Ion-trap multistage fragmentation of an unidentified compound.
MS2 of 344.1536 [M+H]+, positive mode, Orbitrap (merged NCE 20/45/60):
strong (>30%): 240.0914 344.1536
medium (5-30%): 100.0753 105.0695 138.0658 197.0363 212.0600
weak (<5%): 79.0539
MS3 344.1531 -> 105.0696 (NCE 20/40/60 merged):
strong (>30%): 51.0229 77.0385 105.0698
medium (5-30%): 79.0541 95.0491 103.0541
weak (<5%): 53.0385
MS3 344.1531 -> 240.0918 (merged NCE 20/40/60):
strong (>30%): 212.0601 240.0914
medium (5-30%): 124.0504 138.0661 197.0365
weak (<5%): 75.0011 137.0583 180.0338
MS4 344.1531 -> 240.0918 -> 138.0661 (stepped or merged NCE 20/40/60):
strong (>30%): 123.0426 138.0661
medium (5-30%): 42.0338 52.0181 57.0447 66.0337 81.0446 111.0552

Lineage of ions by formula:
C17H22N5OS+ -(C9H13N5OS)-> C8H9+
C17H22N5OS+ -(C8H8)-> C9H14N5OS+
FORMULA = C17H21N5OS
SMILES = CCn1c(SCCc2ccccc2)nnc1-c1cn(C)nc1OC
